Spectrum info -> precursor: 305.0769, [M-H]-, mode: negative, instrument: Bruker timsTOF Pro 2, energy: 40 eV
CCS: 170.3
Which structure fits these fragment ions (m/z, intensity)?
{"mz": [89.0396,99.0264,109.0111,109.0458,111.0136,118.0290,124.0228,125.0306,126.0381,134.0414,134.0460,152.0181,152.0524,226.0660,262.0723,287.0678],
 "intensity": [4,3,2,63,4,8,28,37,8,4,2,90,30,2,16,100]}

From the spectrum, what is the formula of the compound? C15H15FN2O2S. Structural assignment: Cc1ccc(F)cc1C(=O)Nc1sc(C)c(C)c1C(N)=O.
